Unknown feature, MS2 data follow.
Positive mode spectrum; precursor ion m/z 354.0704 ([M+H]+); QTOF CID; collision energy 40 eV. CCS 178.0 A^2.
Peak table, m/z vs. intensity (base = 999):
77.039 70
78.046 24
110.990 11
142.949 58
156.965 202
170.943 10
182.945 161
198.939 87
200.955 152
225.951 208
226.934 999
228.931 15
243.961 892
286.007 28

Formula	C16H20BrNO3
Smiles	O=C(O)c1cc(Br)cc(C(=O)N(CC2CCC2)C(C)C)c1
